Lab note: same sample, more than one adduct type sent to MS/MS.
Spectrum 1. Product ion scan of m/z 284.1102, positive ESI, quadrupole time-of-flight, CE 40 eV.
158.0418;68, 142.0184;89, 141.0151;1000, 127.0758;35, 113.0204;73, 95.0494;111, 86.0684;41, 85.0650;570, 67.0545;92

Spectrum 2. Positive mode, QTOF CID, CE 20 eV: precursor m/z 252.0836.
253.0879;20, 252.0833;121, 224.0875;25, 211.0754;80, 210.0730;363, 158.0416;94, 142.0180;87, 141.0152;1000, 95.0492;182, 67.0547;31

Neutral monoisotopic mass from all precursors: 283.1029 from 284.1102 as [M+H]+; 283.1025 from 252.0836 as [M+H-CH3OH]+.
{"formula": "C14H15F2NO3", "fragments": "from the [M+H]+ precursor, 141.0151 C7H3F2O+; 113.0204 C6H3F2+; 95.0494 C6H7O+; 85.0650 C5H9O+; 67.0545 C5H7+", "smiles": "COC(=O)CC(NC(=O)c1ccc(F)cc1F)C1CC1", "name": "methyl 3-cyclopropyl-3-[(2,4-difluorophenyl)formamido]propanoate"}
